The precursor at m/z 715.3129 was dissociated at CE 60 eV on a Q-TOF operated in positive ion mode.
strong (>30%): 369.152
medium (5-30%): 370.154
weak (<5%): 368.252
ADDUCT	[2M+Na]+
FORMULA	C15H21F3N4O2
PRECURSOR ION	C30H42F6N8NaO4+
